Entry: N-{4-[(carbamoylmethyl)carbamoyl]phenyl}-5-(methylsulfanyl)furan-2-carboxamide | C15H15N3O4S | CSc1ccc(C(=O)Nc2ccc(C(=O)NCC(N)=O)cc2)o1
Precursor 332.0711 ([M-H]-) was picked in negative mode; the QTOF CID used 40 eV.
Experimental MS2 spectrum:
289.0533 999
260.0509 346
218.0576 688 C10H8N3O3-
175.0509 175 C9H7N2O2-
118.0299 269 C7H4NO-
111.9864 242 C4H2NOS-
99.0200 374 C3H3N2O2-
83.9915 206
